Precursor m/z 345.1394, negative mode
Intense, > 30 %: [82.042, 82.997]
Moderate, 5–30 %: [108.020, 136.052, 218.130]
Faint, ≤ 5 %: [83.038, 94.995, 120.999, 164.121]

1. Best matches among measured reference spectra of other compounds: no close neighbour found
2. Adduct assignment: [M-H]-
3. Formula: C17H22N4O2S
4. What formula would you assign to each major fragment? 136.052 C6H6N3O-; 82.997 C4H3S-; 82.042 C3H4N3-
5. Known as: N-(1-cyclohexyl-1H-pyrazol-5-yl)-2-[(thiophen-2-yl)formamido]propanamide
6. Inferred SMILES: CC(NC(=O)c1cccs1)C(=O)Nc1ccnn1C1CCCCC1
7. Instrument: Bruker timsTOF Pro 2
8. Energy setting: 60 eV
9. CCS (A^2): 185.6
